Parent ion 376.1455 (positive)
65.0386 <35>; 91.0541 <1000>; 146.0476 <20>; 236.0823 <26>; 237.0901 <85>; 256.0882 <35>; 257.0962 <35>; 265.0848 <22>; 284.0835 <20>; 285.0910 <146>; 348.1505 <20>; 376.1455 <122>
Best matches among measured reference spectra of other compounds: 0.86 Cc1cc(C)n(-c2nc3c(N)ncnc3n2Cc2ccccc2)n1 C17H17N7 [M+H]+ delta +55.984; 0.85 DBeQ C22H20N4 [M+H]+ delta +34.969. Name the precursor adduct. [M+H]+. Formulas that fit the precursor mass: C22H18FN3O2 (-0.2 ppm), C19H22ClF4N (+1.4 ppm), C10H27ClN7O2PS (+2.4 ppm), C25H17N3O (+2.8 ppm); 48 CHNOPSFCl formulas within 5 ppm. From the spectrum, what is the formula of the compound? C22H18FN3O2. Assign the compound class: Diazanaphthalenes / Benzodiazines. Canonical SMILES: Cc1cc(F)c(Nc2ncnc3cc(OCc4ccccc4)ccc23)cc1O. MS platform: Orbitrap ID-X. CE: NCE 20/45/60 merged.
